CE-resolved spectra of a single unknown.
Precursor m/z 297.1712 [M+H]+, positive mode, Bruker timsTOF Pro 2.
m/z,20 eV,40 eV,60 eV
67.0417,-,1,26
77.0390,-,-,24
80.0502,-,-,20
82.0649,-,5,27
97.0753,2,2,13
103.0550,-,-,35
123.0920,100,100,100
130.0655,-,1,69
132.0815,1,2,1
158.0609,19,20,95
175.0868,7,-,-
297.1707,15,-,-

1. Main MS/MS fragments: 158.0609 C10H8NO+, 130.0655 C9H8N+, 123.0920 C7H11N2+, 97.0753 C5H9N2+, 80.0502 C5H6N+, 77.0390 C6H5+
2. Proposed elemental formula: C17H20N4O
3. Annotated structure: n1cc(C(C)NC(=O)c2cn(C)c3ccccc23)c(C)n1C
